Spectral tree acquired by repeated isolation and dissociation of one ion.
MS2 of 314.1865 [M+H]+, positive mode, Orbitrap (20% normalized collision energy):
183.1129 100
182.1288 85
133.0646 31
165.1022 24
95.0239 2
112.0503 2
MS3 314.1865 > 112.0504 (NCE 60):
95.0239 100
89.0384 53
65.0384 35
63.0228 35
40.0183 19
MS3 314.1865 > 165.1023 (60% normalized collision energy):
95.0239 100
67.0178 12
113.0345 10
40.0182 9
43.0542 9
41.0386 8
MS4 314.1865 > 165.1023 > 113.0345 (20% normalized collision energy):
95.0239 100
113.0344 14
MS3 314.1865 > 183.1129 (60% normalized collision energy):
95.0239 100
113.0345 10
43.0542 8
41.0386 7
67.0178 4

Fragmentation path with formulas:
C18H24N3O2+ -(C14H18O)-> C4H6N3O+
C18H24N3O2+ -(C9H11NO)-> C9H13N2O+
- So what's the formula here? C18H23N3O2
- What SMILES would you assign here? CCC(CC)n1ccc(C(=O)NC2c3ccccc3CC2O)n1
